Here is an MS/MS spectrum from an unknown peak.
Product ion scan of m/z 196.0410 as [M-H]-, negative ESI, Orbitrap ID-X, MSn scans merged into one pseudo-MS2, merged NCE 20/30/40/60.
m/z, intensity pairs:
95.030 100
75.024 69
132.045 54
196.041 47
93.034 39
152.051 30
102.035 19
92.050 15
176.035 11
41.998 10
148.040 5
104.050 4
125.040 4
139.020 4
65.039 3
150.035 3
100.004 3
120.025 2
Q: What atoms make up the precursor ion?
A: C9H7FNO3-
Q: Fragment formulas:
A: 152.051 C8H7FNO-, 132.045 C8H6NO-, 102.035 C7H4N-, 95.030 C6H4F-, 75.024 C6H3-
Q: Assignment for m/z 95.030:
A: C6H4F-
Q: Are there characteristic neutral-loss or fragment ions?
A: 41.998 = cyanate
Q: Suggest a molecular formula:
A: C9H8FNO3
Q: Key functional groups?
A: carboxylic acid; amide; benzene ring; aryl fluoride
Q: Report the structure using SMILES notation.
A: O=C(O)CNC(=O)c1ccccc1F
